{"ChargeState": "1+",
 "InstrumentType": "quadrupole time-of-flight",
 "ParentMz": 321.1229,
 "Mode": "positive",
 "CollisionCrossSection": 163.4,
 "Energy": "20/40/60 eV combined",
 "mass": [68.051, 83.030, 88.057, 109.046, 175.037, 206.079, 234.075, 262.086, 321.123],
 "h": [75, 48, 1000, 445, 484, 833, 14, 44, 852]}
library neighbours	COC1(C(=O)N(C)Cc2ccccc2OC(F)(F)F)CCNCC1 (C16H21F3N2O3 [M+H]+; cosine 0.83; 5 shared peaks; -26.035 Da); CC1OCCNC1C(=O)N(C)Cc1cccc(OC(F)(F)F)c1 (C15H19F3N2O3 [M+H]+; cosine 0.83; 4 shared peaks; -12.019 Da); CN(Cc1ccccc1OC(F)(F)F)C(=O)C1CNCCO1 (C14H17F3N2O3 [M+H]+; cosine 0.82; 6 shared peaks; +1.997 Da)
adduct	[M+H]+
candidate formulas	C17H18F2N2S (-0.8 ppm), C13H17N6O2P (+1.8 ppm), C14H16F4N2O2 (+2.6 ppm), C12H16N8OS (-3.6 ppm), C15H12N8O (+6.9 ppm); 59 CHNOPSFCl formulas within 10 ppm
formula	C14H16F4N2O2
fragments	262.086 C12H12F4NO+; 88.057 C4H7FN+; 68.051 C4H6N+
groups	amide; secondary amine; benzene ring; pyrrolidine; trifluoromethyl
name	(2R,4S)-4-fluoro-N-methyl-N-{[2-(trifluoromethoxy)phenyl]methyl}pyrrolidine-2-carboxamide
smiles	CN(Cc1ccccc1OC(F)(F)F)C(=O)C1CC(F)CN1
